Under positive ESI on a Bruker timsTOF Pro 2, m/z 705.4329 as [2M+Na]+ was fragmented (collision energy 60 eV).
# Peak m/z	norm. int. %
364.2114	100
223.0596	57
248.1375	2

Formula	C19H27N5O
Precursor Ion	C38H54N10NaO2+
Smiles	c1(Cn2nccc2NC(=O)N2CCCC(C(C)C)CC2)ccccn1
